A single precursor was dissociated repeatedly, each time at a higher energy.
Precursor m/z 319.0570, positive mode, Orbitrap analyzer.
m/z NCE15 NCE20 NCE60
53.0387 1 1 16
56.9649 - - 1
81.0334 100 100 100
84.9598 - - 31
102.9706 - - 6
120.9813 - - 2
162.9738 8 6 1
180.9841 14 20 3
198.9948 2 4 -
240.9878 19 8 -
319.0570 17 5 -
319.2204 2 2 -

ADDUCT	[M+H]+
FRAGMENTS	240.9878 C12H5N2S2+, 180.9841 C10HN2S+, 81.0334 C5H5O+, 53.0387 C4H5+
FORMULA	C15H14N2O2S2
SMILES	CSc1nc2sc3c(c2c(=O)n1Cc1ccco1)CCC3
